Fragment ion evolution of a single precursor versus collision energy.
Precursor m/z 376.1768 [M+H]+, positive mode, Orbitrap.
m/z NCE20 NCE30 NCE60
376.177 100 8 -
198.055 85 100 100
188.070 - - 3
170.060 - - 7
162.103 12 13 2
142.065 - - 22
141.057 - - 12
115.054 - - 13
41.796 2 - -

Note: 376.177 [C21H22N5O2+] is the top peak at low CE, replaced by 198.055 [C12H8NO2+] once the energy is high.
1. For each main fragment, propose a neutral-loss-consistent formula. 198.055 C12H8NO2+, 162.103 C9H12N3+, 142.065 C10H8N+, 141.057 C10H7N+
2. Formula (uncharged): C21H21N5O2
3. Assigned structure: Nc1nccc(C2CCCN(C(=O)c3ccc(Oc4cccnc4)cc3)C2)n1
